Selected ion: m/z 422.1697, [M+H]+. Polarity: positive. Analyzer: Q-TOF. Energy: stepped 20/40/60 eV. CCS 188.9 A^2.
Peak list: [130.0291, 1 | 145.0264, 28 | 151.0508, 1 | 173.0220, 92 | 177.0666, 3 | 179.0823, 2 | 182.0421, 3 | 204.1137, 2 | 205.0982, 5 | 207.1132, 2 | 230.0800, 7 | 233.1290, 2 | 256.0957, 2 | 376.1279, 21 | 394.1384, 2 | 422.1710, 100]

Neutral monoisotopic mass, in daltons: 421.1613. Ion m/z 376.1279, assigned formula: C19H17F3N3O2+. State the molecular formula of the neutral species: C21H22F3N3O3. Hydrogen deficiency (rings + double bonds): 11. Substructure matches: ester; amide; benzene ring; pyridine; trifluoromethyl. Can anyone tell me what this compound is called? ethyl 6-{4-[2-(trifluoromethyl)benzoyl]-1,4-diazepan-1-yl}pyridine-3-carboxylate. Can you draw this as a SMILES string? CCOC(=O)c1ccc(N2CCCN(C(=O)c3ccccc3C(F)(F)F)CC2)nc1.
